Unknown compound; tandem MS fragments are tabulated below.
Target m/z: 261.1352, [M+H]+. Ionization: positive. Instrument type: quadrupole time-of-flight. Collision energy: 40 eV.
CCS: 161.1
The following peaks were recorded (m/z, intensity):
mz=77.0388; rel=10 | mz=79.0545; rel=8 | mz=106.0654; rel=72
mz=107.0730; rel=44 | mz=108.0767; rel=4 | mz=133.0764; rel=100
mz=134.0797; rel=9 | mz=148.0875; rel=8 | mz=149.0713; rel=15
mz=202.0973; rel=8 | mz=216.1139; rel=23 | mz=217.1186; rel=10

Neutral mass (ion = [M+H]+): 261.1352 - 1.0073 = 260.1279 Da.
Candidates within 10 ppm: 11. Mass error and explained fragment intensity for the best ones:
C10H17FN4O3 -2.1 ppm, 55%
C13H16N4O2 +2.3 ppm, 97%
C11H21N2O3P -4.1 ppm, 43%
C8H17ClN8 +5.6 ppm, 51%
C7H18F2N4O4 -6.5 ppm, 18%
Formula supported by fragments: C13H16N4O2, +2.3 ppm, RDBE 8.
Observed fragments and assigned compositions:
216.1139 C12H14N3O+, loss of formamide (or NH3 + CO) (CH3NO)
202.0973 C11H12N3O+, loss of C2H5NO
148.0875 C8H10N3+, loss of C5H7NO2
107.0730 C7H9N+, loss of C6H8N3O2
106.0654 C7H8N+, loss of C6H9N3O2
77.0388 C6H5+, loss of C7H12N4O2
Parts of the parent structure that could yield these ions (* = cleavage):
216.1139 *C(C)(C)c1nc(Cc2ccc(C)nc2)no1
107.0730 *Cc1ccc(C)nc1
106.0654 *Cc1ccc(C)nc1
Output: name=2-methyl-2-{3-[(6-methylpyridin-3-yl)methyl]-1,2,4-oxadiazol-5-yl}propanamide; formula=C13H16N4O2; smiles=Cc1ccc(Cc2noc(C(C)(C)C(N)=O)n2)cn1
